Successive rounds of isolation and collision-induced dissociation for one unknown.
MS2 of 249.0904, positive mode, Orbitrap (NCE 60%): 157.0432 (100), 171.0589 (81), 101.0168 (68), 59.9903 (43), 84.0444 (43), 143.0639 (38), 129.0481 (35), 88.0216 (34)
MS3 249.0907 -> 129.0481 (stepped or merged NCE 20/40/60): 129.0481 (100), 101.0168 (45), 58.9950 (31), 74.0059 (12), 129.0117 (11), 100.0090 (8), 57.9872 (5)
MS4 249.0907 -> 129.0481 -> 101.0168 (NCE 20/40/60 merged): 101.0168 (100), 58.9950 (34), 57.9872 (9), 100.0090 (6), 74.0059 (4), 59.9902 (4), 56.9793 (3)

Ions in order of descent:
C9H17N2O4S+ -(C4H8O4)-> C5H9N2S+ -(C2H4)-> C3H5N2S+
- Identify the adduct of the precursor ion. [M+H]+
- Formula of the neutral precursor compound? C9H16N2O4S
- Deduced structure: CCNC1=NC2C(OC(CO)C(O)C2O)S1
